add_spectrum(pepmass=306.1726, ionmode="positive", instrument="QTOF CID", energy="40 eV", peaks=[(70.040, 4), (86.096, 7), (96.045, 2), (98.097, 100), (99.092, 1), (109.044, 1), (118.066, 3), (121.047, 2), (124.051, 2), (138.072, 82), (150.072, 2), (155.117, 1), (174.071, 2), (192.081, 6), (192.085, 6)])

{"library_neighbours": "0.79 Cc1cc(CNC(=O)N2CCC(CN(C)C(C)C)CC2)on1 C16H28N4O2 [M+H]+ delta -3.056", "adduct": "[M+H]+", "neutral_mass": "305.1652", "formula": "C15H20FN5O", "smiles": "CN(C)C(CNC(=O)CCn1cncn1)c1cccc(F)c1"}
